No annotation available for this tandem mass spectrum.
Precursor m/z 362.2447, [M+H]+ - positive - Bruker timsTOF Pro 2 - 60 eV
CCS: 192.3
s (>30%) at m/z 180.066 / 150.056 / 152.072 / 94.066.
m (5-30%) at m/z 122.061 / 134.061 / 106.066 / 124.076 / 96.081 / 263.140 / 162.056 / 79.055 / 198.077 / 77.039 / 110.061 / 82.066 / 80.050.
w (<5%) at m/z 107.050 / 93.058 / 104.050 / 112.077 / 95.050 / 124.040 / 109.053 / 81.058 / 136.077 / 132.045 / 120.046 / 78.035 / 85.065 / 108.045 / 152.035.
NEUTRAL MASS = 361.2365
PRECURSOR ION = C20H32N3O3+
FORMULA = C20H31N3O3
RDBE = 7
SMILES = CC1CCC(C)N1C1CCCN(C(=O)c2coc(C3CCOCC3)n2)C1
